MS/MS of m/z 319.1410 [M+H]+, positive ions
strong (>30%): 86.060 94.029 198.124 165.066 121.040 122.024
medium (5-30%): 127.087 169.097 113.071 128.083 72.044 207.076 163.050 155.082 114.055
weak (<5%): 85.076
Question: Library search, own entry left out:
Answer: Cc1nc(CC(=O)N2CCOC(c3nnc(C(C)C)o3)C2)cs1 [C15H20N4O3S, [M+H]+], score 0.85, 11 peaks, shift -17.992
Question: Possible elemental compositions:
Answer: C15H18N4O4 (+2.9 ppm), C11H24ClFN2O5 (-6.5 ppm), C17H22ClF3 (-7.8 ppm); 44 CHNOPSFCl formulas within 10 ppm
Question: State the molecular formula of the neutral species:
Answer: C15H18N4O4
Question: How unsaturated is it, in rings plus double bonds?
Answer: 9
Question: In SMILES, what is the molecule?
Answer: c1ccnc(C(=O)N2CCOC(c3nnc(C(C)C)o3)C2)c1O
Question: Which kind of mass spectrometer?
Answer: Bruker timsTOF Pro 2
Question: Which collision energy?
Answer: 40 eV
Question: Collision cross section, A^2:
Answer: 172.0
